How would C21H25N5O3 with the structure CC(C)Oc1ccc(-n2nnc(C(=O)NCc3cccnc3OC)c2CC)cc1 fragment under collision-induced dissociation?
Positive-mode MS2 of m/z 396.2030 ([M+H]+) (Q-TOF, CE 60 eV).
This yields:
m/z	78.0350	92.0504	94.0663	104.0505	105.0582	108.0453	110.0613	115.0551	117.0578	120.0453	122.0609	133.0528	145.0530	148.0765	159.0686	160.0765	173.0477	188.0739	204.1139	247.1198
height	3	100	18	3	4	7	3	3	3	3	20	3	8	7	3	11	3	7	3	3
ion	C5H4N+	C6H6N+	C6H8N+	C7H6N+	C7H7N+	C6H6NO+	C6H8NO+	C9H7+	-	C7H6NO+	C7H8NO+	C6H5N4+	-	-	-	-	-	-	C11H14N3O+	C12H15N4O2+
